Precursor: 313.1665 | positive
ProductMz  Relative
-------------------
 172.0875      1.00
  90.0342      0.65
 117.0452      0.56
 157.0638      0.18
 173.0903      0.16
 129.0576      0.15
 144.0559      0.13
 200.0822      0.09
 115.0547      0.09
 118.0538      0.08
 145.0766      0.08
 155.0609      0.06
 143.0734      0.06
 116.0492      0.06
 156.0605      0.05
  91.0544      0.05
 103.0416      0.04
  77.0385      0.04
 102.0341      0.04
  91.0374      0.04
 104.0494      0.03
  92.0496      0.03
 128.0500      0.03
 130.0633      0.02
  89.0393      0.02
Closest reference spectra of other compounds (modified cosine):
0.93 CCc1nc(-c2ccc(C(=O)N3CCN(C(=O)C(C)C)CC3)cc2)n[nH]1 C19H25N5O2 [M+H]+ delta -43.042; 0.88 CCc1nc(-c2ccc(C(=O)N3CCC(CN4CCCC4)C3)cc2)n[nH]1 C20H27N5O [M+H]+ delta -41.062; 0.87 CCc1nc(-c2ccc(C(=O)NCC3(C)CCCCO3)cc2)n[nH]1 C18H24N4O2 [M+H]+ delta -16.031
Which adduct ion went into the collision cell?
[M+H]+
What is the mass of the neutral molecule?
312.1586
What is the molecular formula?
C17H20N4O2
Exercise: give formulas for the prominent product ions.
172.0875 C10H10N3+; 157.0638 C11H9O+; 90.0342 C6H4N+
Substance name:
5-[4-(5-ethyl-1H-1,2,4-triazol-3-yl)benzoyl]-5-azaspiro[2.4]heptan-7-ol
What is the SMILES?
CCc1nc(-c2ccc(C(=O)N3CC(O)C4(CC4)C3)cc2)n[nH]1
Which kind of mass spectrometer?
Bruker timsTOF Pro 2
Collision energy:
60 eV
Collision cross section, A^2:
182.4
